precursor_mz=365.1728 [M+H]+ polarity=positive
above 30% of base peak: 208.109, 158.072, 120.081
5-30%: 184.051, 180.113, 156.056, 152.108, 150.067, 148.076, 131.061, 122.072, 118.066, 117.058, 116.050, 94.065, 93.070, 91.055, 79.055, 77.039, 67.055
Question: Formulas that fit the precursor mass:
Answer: C13H25ClF4N4O (+0.6 ppm), C10H22FN10O2P (+1.8 ppm), C19H20N6O2 (+2.1 ppm), C13H27F3N2O4S (+3.2 ppm), C16H30ClN2O3P (-7.5 ppm); 76 CHNOPSFCl formulas within 10 ppm
Question: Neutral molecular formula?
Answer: C19H20N6O2
Question: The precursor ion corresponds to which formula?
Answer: C19H21N6O2+
Question: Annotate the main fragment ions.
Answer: 158.072 C9H8N3+; 150.067 C7H8N3O+; 117.058 C8H7N+
Question: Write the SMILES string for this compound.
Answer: COCCn1nnc2c1CC(c1nc(-c3cccc4[nH]ccc34)no1)CC2
Question: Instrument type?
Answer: Bruker timsTOF Pro 2
Question: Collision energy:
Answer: 40 eV
Question: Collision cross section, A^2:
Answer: 188.4
